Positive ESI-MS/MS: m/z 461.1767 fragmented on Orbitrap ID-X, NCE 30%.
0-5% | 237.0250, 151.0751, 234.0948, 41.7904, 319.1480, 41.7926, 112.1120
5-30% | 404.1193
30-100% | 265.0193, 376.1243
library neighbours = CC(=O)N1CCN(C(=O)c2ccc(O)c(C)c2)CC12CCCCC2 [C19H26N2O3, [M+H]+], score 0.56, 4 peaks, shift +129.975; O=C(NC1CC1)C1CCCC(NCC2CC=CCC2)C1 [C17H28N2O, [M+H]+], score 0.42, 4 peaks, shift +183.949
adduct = [M+H]+
formula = C23H29ClN4O2S
fragments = 404.1193 C20H23ClN3O2S+, 376.1243 C19H23ClN3OS+, 265.0193 C12H10ClN2OS+
smiles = Cc1ncc(Cl)cc1NCc1ccc(C(=O)NC(CC2CCCC2)C(=O)NC2CC2)s1
